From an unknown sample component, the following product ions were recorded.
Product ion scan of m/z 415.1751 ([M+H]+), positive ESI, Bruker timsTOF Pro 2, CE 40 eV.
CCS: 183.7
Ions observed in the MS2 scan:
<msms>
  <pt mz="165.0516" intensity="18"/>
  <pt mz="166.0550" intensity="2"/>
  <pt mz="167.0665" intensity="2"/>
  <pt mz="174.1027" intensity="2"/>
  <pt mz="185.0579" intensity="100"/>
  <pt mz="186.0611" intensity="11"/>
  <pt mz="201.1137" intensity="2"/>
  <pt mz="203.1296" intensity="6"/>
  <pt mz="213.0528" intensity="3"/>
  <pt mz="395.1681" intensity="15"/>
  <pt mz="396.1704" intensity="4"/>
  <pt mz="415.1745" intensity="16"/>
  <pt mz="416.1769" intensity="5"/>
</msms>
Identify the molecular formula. C22H21F3N4O
What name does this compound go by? 3-{[1,2,4]triazolo[4,3-a]pyridin-3-yl}-1-{1-[3-(trifluoromethyl)phenyl]cyclopropanecarbonyl}piperidine
Assigned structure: C1(c2nnc3ccccn23)CCCN(C(=O)C2(c3cccc(C(F)(F)F)c3)CC2)C1
